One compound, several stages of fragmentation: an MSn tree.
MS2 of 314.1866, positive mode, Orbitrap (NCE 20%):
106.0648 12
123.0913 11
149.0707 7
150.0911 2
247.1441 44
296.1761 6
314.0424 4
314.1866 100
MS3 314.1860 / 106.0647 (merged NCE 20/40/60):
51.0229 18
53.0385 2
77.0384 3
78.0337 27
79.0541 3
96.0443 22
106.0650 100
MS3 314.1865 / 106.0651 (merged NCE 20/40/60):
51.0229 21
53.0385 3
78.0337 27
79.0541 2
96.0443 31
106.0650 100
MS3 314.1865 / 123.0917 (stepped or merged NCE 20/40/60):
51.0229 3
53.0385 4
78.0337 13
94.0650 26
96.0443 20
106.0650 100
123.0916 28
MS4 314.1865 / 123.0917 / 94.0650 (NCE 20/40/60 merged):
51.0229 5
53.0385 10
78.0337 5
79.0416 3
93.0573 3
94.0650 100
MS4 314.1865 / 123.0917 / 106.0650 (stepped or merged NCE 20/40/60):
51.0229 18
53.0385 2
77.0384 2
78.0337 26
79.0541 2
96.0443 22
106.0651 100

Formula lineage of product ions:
C18H24N3O2+, minus C11H16N2O2 gives C7H8N+
C18H24N3O2+, minus C11H16N2O2 gives C7H8N+
C18H24N3O2+, minus C11H13NO2 gives C7H11N2+, minus CH3N gives C6H8N+
C18H24N3O2+, minus C11H13NO2 gives C7H11N2+, minus H3N gives C7H8N+
{"adduct": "[M+H]+", "formula": "C18H23N3O2", "name": "EiM08-39196", "smiles": "O=C(CC1(n2cccc2)CCOCC1)NCCc1ccccn1"}
